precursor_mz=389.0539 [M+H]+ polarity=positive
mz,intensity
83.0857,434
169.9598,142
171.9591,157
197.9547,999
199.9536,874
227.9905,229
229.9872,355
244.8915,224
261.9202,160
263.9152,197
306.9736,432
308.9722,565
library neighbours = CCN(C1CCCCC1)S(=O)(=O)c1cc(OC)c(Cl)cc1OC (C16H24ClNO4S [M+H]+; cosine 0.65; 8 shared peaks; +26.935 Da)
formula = C15H21BrN2O3S
fragments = 308.9722 C12H10BrN2OS+; 261.9202 C7H5BrNO3S+; 244.8915 C7H2BrO3S+; 197.9547 C7H5BrNO+; 169.9598 C6H5BrN+; 83.0857 C6H11+
smiles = CN(C)S(=O)(=O)c1cc(C(=O)NC2CCCCC2)ccc1Br
instrument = Bruker timsTOF Pro 2
collision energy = 40 eV
ccs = 186.5
